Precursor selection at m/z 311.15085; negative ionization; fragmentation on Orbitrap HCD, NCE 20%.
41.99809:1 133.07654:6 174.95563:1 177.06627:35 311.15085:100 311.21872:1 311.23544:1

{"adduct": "[M-H]-", "formula": "C17H20N4O2"}
